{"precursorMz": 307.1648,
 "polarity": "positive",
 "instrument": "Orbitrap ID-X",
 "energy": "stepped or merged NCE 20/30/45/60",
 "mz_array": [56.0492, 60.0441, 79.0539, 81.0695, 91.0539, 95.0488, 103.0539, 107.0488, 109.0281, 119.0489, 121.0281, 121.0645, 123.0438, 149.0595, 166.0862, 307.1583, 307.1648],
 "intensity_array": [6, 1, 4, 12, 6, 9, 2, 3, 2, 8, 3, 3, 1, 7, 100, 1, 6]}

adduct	[M+H]+
formula	C16H22N2O4
fragments	166.0862 C9H12NO2+, 149.0595 C9H9O2+, 119.0489 C8H7O+, 95.0488 C6H7O+, 81.0695 C6H9+
smiles	O=C(NCC1COc2ccccc2O1)NC1CCC(O)CC1
